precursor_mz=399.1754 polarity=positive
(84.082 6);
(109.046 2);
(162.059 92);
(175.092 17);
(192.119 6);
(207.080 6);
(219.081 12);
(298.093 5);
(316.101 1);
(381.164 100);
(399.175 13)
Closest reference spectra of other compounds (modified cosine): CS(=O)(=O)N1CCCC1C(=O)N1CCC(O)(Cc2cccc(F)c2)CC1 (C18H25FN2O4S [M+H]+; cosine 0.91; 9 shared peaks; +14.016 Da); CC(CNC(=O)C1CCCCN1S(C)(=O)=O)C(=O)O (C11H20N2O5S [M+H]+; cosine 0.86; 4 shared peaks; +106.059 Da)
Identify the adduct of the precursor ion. [M+H]+
Neutral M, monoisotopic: 398.1676
Which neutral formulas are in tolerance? C13H26F4N2O7 (+1.3 ppm), C19H27FN2O4S (+1.4 ppm), C16H26ClF3N4O2 (-3.8 ppm), C11H23F5N6O4 (-4.9 ppm), C18H27ClN4O4 (-9.9 ppm); 117 CHNOPSFCl formulas within 10 ppm
Based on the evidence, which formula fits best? C19H27FN2O4S
Interpreted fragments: 381.164 C19H26FN2O3S+, 192.119 C12H15FN+, 175.092 C12H12F+, 162.059 C6H12NO2S+, 84.082 C5H10N+
Which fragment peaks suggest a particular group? 84.082 = tetrahydropyridinium (piperidine type)
Output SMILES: CS(=O)(=O)N1CCCCC1C(=O)N1CCC(O)(Cc2ccc(F)cc2)CC1
Can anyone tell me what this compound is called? 4-[(4-fluorophenyl)methyl]-1-(1-methanesulfonylpiperidine-2-carbonyl)piperidin-4-ol
MS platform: Bruker timsTOF Pro 2
Energy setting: 20 eV
CCS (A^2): 192.1
